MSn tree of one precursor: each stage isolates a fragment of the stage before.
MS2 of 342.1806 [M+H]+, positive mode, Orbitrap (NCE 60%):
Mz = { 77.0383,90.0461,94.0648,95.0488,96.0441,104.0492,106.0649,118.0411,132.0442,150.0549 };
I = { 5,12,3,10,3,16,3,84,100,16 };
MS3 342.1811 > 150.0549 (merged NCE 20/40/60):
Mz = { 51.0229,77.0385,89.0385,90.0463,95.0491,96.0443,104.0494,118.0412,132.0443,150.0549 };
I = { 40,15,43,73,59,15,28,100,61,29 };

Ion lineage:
C19H24N3O3+ -(C11H16N2O)-> C8H8NO2+
Composition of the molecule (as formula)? C19H23N3O3. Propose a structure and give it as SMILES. CCCCN(Cc1ccc(C(=O)NO)cc1)C(=O)Nc1ccccc1. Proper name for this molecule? Nexturastat A.
